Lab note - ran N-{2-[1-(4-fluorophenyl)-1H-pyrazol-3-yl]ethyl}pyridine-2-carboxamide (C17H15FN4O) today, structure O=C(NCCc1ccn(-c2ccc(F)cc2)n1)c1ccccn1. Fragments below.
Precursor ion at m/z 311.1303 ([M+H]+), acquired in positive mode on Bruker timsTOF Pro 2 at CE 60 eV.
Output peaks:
x=75.024 y=6, x=78.035 y=65, x=83.031 y=13, x=95.030 y=47, x=109.046 y=100, x=115.055 y=18, x=116.052 y=9, x=122.041 y=24, x=133.046 y=7, x=137.052 y=17, x=145.046 y=9, x=146.045 y=15, x=148.056 y=23, x=161.063 y=15, x=162.072 y=13, x=163.069 y=7, x=174.060 y=7, x=189.083 y=25
